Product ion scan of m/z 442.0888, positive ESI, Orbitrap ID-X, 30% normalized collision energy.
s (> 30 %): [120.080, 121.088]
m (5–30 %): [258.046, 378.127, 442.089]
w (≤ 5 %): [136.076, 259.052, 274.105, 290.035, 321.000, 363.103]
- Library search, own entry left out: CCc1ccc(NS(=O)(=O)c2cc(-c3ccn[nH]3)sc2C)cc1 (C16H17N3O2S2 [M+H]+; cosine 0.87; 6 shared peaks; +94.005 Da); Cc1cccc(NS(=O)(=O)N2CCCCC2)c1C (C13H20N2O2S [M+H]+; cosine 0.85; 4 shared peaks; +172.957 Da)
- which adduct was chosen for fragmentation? [M+H]+
- Monoisotopic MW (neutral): 441.0817
- Possible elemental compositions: C21H19N3O4S2 (-0.4 ppm), C27H14F3NS (+3.7 ppm), C14H23ClF3NO7S (-4.7 ppm); 143 CHNOPSFCl formulas within 5 ppm
- Give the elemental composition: C21H19N3O4S2
- Ion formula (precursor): C21H20N3O4S2+
- Assign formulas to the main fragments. 378.127 C21H20N3O2S+; 121.088 C8H11N+; 120.080 C8H10N+
- What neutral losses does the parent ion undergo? O2S (sulfur dioxide) to 378.127
- Assigned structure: Cc1ccc(C)c(NS(=O)(=O)c2ccc(NC3=NS(=O)(=O)c4ccccc43)cc2)c1
